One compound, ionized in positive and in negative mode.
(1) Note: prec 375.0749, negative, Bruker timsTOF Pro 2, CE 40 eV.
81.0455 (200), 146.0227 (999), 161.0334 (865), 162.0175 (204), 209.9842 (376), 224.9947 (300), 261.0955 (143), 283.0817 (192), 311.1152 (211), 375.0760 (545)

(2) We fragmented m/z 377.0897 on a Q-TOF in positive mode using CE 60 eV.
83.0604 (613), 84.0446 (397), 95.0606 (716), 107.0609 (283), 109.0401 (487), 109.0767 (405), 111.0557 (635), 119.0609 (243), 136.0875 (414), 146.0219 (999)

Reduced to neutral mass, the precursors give 376.0822 from 375.0749 as [M-H]-, 376.0824 from 377.0897 as [M+H]+.
Determine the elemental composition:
C14H15F3N4O3S
Top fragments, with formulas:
from the [M-H]- precursor, 224.9947 C6H4F3N2O2S-; 209.9842 C6H3F3NO2S-; 146.0227 C6H3F3N-; 81.0455 C4H5N2-
What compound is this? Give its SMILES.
Cn1cc(C2OCCC2NS(=O)(=O)c2ccc(C(F)(F)F)nc2)cn1
